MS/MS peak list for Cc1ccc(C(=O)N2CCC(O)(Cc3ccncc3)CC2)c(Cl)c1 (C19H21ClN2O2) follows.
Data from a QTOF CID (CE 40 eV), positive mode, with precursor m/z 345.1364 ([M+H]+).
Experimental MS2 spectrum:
78.034 20 C5H4N+
93.058 67 C6H7N+
94.066 999 C6H8N+
106.066 46 C7H8N+
125.016 59 C7H6Cl+
153.010 862 C8H6ClO+
158.096 55 C11H12N+
170.037 43 C8H9ClNO+
Ion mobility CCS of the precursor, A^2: 189.8
